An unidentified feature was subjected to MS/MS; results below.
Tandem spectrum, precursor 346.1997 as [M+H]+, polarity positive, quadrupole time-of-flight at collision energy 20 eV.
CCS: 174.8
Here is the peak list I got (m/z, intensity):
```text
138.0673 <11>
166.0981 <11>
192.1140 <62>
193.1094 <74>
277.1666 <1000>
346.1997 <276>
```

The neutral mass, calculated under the [M+H]+ assumption, is 346.1997 - 1.0073 = 345.1924 Da.
Of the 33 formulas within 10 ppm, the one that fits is C16H23N7O2 (+3.2 ppm, RDBE 9).
Fragment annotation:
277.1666 C14H21N4O2+, loss of C2H3N3
193.1094 C9H13N4O+, loss of C7H11N3O
192.1140 C10H14N3O+, loss of C6H10N4O
Parts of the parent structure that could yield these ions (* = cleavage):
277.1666 *CCCC(=O)N1CCN(c2nc(C)cc(OC)n2)CC1
192.1140 *CCN(CC*)c1nc(C)cc(OC)n1
Formula C16H23N7O2 - structure C1CN(c2nc(C)cc(OC)n2)CCN1C(=O)CCCn1cncn1.
